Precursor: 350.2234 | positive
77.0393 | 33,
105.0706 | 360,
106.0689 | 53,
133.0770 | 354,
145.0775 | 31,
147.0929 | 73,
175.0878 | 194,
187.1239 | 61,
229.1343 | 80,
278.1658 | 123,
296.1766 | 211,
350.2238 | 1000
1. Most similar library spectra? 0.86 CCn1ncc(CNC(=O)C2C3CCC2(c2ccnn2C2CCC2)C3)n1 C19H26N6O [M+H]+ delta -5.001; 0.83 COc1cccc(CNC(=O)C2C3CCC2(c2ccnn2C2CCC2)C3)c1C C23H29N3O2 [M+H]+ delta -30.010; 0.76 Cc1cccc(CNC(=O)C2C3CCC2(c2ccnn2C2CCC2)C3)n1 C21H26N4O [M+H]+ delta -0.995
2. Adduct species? [M+H]+
3. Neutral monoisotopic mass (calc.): 349.2154
4. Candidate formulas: C9H26F3N9O2 (-0.1 ppm), C22H27N3O (+2.0 ppm), C17H33FNO3P (-6.0 ppm), C15H24FN9 (+6.5 ppm); 19 CHNOPSFCl formulas within 10 ppm
5. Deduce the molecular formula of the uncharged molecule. C22H27N3O
6. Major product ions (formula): 296.1766 C18H22N3O+, 278.1658 C18H20N3+, 175.0878 C10H11N2O+, 133.0770 C8H9N2+, 105.0706 C8H9+
7. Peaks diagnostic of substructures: 77.0393 = phenyl
8. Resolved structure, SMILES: C1C2CCC1(c1ccnn1C1CCC1)C2C(=O)NCc1cccc(C)c1
9. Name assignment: 1-(1-cyclobutyl-1H-pyrazol-5-yl)-N-[(3-methylphenyl)methyl]bicyclo[2.1.1]hexane-5-carboxamide
10. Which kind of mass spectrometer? Bruker timsTOF Pro 2
11. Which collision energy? 20/40/60 eV combined
12. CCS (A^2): 190.9
